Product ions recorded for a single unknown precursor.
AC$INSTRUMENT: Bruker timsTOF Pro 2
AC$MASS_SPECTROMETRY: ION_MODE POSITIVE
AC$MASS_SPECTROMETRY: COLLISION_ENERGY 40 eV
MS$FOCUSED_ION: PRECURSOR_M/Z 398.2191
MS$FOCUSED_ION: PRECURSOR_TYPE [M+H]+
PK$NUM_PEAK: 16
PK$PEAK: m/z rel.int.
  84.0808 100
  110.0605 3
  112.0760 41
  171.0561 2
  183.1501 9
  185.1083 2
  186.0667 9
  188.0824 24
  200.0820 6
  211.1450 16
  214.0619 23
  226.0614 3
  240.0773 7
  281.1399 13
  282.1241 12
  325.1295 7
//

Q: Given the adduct [M+H]+, what is the neutral mass? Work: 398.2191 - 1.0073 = 397.2118 Da.
Considering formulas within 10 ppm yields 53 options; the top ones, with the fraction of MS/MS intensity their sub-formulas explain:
C13H29ClFN9O2 +0.4 ppm, 99%
C14H33ClN7O2P -0.9 ppm, 97%
C21H27N5O3 +1.1 ppm, 100%
The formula C21H27N5O3 best accounts for the observed fragments, at +1.1 ppm and RDBE 11.
So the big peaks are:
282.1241 C16H16N3O2+, loss of C5H12N2O
281.1399 C16H17N4O+, loss of C5H11NO2
214.0619 C11H8N3O2+, loss of C10H20N2O
211.1450 C11H19N2O2+, loss of C10H9N3O
188.0824 C10H10N3O+, loss of C11H18N2O2
186.0667 C10H8N3O+, loss of C11H20N2O2
183.1501 C10H19N2O+, loss of C11H9N3O2
112.0760 C6H10NO+, loss of C15H18N4O2
84.0808 C5H10N+, loss of C16H18N4O3; tetrahydropyridinium (piperidine type)
Parts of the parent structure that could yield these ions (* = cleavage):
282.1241 *CCCC(C*)C(=O)Nc1ccc(Oc2ncccn2)cc1
214.0619 *C(=O)Nc1ccc(Oc2ncccn2)cc1
211.1450 *C(=O)C1CCCN(C(=O)NCC(C)C)C1
188.0824 *Nc1ccc(Oc2ncccn2)cc1
Candidate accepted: CC(C)CNC(=O)N1CCCC(C(=O)Nc2ccc(Oc3ncccn3)cc2)C1, C21H27N5O3.
